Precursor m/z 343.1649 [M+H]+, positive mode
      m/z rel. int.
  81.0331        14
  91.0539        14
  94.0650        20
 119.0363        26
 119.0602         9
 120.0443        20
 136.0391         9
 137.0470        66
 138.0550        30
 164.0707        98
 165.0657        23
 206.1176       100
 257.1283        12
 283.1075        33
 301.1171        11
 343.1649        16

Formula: C19H22N2O4
Precursor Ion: C19H23N2O4+
Groups: carboxylic acid, aniline nitrogen, benzene ring
Smiles: CCOc1cc(C=NNc2ccccc2C(=O)O)ccc1OC(C)C
Instrument: Orbitrap ID-X
Collision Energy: NCE 20/30/60 merged
